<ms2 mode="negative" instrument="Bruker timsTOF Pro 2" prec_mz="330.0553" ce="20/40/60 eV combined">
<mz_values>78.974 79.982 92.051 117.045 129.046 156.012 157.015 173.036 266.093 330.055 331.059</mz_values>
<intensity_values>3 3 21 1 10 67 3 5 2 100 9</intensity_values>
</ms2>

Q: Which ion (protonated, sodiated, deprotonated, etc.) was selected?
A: [M-H]-
Q: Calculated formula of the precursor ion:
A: C15H12N3O4S-
Q: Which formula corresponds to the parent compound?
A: C15H13N3O4S
Q: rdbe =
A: 11
Q: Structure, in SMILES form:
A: O=C(O)c1ccc2[nH]c(CNS(=O)(=O)c3ccccc3)nc2c1
